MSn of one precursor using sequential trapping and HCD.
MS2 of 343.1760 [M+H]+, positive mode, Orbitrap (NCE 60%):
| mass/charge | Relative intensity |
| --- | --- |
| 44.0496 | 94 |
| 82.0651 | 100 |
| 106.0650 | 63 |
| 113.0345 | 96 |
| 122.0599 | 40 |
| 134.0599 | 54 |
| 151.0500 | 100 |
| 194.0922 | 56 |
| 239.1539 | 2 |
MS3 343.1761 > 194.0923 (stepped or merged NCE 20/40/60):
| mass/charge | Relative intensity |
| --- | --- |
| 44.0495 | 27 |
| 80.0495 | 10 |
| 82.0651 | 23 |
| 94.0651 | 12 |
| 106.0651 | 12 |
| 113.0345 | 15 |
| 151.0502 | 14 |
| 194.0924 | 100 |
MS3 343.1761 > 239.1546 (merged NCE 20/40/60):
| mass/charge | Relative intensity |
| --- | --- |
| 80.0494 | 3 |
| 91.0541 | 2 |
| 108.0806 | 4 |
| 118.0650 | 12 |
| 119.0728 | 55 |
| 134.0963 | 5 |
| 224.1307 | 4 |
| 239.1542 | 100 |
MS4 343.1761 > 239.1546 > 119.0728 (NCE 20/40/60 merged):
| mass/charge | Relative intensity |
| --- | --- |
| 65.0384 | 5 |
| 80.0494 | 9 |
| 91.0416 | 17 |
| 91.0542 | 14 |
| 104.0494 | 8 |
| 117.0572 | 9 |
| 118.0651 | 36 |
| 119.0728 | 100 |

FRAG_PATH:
C18H23N4O3+ -(C9H11NO)-> C9H12N3O2+
FORMULA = C18H22N4O3
SMILES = Cc1cc(C)cc(NC(=O)CN2CCC(c3cc(=O)[nH]c(=O)[nH]3)C2)c1
